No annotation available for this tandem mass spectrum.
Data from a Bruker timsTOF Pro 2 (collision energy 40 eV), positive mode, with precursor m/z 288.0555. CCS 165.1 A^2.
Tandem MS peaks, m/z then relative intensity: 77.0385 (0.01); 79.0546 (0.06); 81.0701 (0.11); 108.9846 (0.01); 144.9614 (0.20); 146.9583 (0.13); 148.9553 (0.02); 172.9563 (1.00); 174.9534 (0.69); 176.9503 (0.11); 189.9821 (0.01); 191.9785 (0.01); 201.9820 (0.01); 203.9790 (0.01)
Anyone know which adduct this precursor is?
[M+H]+
Monoisotopic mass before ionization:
287.0480
What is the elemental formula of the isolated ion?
C13H16Cl2NO2+
Peak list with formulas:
172.9563 C7H3Cl2O+, 144.9614 C6H3Cl2+, 81.0701 C6H9+, 79.0546 C6H7+
Composition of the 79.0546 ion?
C6H7+
Mass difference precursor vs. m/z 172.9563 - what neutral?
C6H13NO
Give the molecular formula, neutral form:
C13H15Cl2NO2
What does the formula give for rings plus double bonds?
6
Structural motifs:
amide; alcohol; benzene ring; piperidine; aryl chloride
What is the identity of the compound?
1-(3,5-dichlorobenzoyl)-4-methylpiperidin-4-ol
Proposed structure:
CC1(O)CCN(C(=O)c2cc(Cl)cc(Cl)c2)CC1
